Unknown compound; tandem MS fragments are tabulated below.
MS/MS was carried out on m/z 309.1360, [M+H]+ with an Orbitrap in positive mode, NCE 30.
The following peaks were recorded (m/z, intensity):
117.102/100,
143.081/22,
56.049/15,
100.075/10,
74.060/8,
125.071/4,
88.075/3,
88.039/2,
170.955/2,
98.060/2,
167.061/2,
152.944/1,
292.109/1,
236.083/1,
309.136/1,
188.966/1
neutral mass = 308.1285
precursor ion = C14H18FN4O3+
fragments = 143.081 C6H11N2O2+; 117.102 C5H13N2O+; 56.049 C3H6N+
diagnostic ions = 100.075 = methylene-morpholinium
formula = C14H17FN4O3
rdbe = 8
groups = primary amine, urea, benzene ring, morpholine, aryl fluoride
smiles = C1(CN)CN(C(=O)NCc2noc3ccc(F)cc23)CCO1
